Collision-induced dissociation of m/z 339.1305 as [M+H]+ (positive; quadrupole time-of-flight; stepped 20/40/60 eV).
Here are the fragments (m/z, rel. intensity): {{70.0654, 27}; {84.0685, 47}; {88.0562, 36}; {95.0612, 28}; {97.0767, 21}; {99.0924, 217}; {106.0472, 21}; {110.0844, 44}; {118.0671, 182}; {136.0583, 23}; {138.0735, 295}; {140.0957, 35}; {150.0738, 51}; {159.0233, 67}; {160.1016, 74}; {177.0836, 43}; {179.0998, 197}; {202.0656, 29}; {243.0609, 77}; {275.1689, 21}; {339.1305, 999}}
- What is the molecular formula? C12H20F2N4O3S
- Give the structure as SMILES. C(F)(F)(CO)CN1CCN(S(=O)(=O)c2cn(C)c(C)n2)CC1
